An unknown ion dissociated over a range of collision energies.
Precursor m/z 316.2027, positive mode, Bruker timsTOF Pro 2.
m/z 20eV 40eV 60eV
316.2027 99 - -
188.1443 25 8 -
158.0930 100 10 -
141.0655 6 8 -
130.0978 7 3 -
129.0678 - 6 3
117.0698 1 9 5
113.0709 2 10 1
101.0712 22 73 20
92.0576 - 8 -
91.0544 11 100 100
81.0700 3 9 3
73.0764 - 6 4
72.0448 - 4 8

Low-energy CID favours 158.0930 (C6H12N3O2+), whereas high-energy CID favours 91.0544 (C7H7+).
Adduct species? [M+H]+
What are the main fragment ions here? 188.1443 C13H18N+, 158.0930 C6H12N3O2+, 101.0712 C4H9N2O+, 91.0544 C7H7+
What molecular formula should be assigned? C18H25N3O2
Deduced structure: C1CCC(NCC(=O)N2CCNC(=O)C2)C1Cc1ccccc1
